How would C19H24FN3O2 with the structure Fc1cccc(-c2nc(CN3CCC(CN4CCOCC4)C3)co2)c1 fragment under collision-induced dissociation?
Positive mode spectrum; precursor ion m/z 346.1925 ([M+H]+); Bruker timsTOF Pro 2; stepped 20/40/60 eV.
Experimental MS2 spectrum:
mz:100.0762 int:15; mz:101.0391 int:9; mz:121.0455 int:48; mz:148.0564 int:20; mz:176.0514 int:20; mz:259.1250 int:16; mz:346.1946 int:100
